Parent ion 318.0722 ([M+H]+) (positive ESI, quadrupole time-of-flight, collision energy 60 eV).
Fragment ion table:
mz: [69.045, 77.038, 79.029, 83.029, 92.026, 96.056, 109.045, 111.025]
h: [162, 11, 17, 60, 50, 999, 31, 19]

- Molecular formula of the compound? C12H13F2N3O3S
- In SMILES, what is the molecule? Cn1nccc1NS(=O)(=O)c1ccc(OCC(F)F)cc1
